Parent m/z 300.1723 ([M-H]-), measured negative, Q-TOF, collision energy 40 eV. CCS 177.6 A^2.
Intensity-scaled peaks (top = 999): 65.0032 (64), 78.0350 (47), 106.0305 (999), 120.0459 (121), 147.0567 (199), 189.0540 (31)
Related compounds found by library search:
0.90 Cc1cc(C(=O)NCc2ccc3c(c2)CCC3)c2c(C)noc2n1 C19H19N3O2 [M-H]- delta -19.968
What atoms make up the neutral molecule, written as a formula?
C17H23N3O2
Write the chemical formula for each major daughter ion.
189.0540 C9H7N3O2-, 147.0567 C8H7N2O-, 78.0350 C5H4N-, 65.0032 C4HO-
What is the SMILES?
Cc1cc(C(=O)NC2CCCCCCC2)c2c(C)noc2n1
Chemical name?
N-cyclooctyl-3,6-dimethyl-[1,2]oxazolo[5,4-b]pyridine-4-carboxamide
